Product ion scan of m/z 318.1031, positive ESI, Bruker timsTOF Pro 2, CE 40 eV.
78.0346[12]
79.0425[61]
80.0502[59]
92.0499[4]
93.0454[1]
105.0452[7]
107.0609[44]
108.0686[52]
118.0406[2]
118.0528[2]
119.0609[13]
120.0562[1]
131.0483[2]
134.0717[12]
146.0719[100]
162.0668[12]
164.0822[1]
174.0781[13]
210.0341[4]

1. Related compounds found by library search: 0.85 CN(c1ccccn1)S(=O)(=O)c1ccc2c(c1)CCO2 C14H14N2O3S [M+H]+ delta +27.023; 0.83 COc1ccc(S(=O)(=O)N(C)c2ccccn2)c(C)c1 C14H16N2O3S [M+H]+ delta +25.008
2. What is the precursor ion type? [M+H]+
3. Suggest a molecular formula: C14H15N5O2S
4. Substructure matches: sulfonamide, pyridine, pyrazole
5. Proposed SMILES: Cc1nn(C)c2ncc(S(=O)(=O)N(C)c3ccccn3)cc12
